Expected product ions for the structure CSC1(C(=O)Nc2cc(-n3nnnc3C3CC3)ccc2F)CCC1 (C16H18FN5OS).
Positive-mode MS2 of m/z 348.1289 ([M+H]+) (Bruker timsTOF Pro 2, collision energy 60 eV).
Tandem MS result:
mz,intensity,formula
203.063,100,
195.016,37,
190.078,37,
189.076,29,
176.076,44,
175.067,43,
167.021,28,
163.067,33,
149.051,24,
146.041,16,
135.048,29,
134.041,19,
122.041,18,C7H5FN+
108.025,27,C6H3FN+
101.042,29,C5H9S+
73.011,44,C3H5S+
CCS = 185.4
